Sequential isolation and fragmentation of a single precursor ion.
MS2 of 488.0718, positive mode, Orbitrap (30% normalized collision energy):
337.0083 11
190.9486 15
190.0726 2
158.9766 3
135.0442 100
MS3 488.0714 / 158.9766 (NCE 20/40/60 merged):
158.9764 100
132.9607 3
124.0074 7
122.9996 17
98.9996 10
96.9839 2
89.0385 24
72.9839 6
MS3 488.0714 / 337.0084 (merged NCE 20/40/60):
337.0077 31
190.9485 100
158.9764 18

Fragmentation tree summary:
C22H20Cl2N5O2S+, minus C15H15N5O2S gives C7H5Cl2+
1. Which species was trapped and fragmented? [M+H]+
2. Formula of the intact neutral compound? C22H19Cl2N5O2S
3. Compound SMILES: COc1ccc(C(=O)NCCc2nnc3ccc(SCc4ccc(Cl)cc4Cl)nn23)cc1
